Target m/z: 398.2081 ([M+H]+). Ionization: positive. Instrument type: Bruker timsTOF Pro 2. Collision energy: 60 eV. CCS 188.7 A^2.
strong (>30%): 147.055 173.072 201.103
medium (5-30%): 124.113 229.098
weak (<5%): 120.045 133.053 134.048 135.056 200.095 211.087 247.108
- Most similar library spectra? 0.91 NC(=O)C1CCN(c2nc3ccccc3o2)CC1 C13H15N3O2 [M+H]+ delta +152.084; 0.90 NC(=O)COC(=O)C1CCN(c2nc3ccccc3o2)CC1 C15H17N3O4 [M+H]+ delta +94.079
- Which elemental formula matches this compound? C22H27N3O4
- Calculate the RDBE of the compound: 11
- What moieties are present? carboxylic acid, amide, benzene ring, piperidine, pyrrolidine
- Molecular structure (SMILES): O=C(O)C1CC2CCCCC2N1C(=O)C1CCN(c2nc3ccccc3o2)CC1
